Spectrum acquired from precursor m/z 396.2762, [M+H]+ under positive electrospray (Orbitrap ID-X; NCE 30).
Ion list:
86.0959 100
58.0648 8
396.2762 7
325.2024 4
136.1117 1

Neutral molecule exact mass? 395.2685
Neutral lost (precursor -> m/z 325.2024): C4H9N
Give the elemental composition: C23H33N5O
What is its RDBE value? 10
Does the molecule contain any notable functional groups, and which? amide; tertiary amine; benzene ring; imidazole
Compound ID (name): N-{1-[3-(dimethylamino)propyl]-2-methyl-1H-benzimidazol-5-yl}-4-methyl-2-(1H-pyrrol-1-yl)pentanamide
Putative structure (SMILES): Cc1nc2cc(NC(=O)C(CC(C)C)n3cccc3)ccc2n1CCCN(C)C
